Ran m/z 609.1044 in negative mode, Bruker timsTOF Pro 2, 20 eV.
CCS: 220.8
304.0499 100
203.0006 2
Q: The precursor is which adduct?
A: [2M-H]-
Q: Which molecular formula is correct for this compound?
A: C11H15NO7S
Q: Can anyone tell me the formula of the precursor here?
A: C22H29N2O14S2-
Q: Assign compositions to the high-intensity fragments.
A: 304.0499 C11H14NO7S-
